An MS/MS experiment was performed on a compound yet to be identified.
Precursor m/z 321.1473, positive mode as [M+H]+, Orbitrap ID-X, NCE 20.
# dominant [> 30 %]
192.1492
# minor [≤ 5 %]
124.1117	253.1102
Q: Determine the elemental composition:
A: C16H21ClN4O
Q: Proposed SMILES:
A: Clc1cnccc1OCC1CCN(CCn2cccn2)CC1
